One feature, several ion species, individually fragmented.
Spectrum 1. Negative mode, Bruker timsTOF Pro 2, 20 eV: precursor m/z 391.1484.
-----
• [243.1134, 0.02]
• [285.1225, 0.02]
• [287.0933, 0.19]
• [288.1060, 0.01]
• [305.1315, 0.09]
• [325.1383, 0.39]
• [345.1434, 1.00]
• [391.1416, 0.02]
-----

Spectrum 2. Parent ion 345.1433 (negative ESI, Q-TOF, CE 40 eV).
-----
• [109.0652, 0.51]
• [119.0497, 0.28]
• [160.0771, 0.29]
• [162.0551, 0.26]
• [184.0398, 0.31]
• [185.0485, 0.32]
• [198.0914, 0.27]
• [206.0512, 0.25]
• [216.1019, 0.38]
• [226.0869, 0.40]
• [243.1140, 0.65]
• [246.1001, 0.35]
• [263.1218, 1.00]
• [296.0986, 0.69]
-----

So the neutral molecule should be 346.1502 from 391.1484 as [M+HCOO]-, 346.1506 from 345.1433 as [M-H]-.
{"formula": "C16H21F3N2O3", "fragments": "from the [M-H]- precursor, 296.0986 C14H14F2N2O3-, 246.1001 C13H14N2O3-, 243.1140 C14H15N2O2-, 216.1019 C13H14NO2-, 109.0652 C7H9O-", "smiles": "CCCc1occc1C(=O)N1CC(NC(C)=O)CCC1C(F)(F)F"}
